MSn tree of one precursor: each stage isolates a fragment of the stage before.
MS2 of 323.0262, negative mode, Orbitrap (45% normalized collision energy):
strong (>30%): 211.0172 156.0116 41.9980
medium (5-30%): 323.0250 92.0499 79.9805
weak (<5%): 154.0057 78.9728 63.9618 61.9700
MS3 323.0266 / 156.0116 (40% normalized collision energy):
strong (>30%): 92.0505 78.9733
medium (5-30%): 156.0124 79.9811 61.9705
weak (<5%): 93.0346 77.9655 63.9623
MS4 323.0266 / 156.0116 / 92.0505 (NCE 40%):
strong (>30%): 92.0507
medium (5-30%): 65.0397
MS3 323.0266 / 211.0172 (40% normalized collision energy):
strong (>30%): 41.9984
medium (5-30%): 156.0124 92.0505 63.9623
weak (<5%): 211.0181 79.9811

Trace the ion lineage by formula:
C14H12ClN2O3S-, minus C8H6ClNO gives C6H6NO2S-, minus O2S gives C6H6N-
{"adduct": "[M-H]-", "formula": "C14H13ClN2O3S", "smiles": "O=S(N)(=O)c1ccc(CNC(=O)c2ccccc2Cl)cc1"}
